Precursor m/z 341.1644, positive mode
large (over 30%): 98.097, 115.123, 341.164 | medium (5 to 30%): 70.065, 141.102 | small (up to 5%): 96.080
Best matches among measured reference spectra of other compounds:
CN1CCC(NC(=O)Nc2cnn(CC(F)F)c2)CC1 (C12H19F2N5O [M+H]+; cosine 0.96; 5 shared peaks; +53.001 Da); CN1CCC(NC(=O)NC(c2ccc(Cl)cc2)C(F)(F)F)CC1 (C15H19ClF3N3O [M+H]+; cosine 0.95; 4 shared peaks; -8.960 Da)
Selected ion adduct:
[M+H]+
Formula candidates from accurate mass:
C15H24N4O3S (+0.6 ppm), C12H25FN4O4S (-2.7 ppm), C20H21FN2O2 (-4.7 ppm), C12H23ClF2N6O (-5.5 ppm), C18H26FO3P (-9.5 ppm); 44 CHNOPSFCl formulas within 10 ppm
Which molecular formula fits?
C15H24N4O3S
For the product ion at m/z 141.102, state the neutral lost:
C8H12N2O2S
Annotation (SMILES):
CN1CCCC(NC(=O)NCCc2ccc(S(N)(=O)=O)cc2)C1
Identify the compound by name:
3-(1-methylpiperidin-3-yl)-1-[2-(4-sulfamoylphenyl)ethyl]urea
Instrument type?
Bruker timsTOF Pro 2
CE:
20/40/60 eV combined
Collision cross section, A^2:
171.0
